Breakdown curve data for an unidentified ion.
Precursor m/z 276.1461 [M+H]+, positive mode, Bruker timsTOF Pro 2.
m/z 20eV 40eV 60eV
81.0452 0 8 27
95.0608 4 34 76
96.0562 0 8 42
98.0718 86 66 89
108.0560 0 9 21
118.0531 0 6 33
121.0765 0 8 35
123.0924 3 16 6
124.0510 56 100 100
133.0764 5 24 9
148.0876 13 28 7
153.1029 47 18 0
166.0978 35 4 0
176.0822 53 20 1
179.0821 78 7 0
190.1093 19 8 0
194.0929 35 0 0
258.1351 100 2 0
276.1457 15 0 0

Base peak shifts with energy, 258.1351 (C13H16N5O+) first, then 124.0510 (C5H6N3O+) at the top of the ramp.
formula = C13H17N5O2
smiles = Cc1cc(NC(=O)C2CCOC2c2cnn(C)c2)[nH]n1
